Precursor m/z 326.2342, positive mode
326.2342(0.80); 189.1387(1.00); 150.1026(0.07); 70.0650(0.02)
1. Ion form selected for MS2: [M+H]+
2. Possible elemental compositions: C19H27N5 (+0.9 ppm), C15H32FNO5 (+1.5 ppm), C11H31N7O2S (+2.9 ppm), C18H31NO4 (+5.0 ppm); 6 CHNOPSFCl formulas within 5 ppm
3. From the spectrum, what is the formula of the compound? C19H27N5
4. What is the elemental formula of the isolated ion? C19H28N5+
5. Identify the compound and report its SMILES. Cc1ccccc1N1CCN(CCc2nnc3n2CCCC3)CC1
6. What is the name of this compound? Dapiprazole
7. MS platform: Orbitrap ID-X
8. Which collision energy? 20% (normalized)
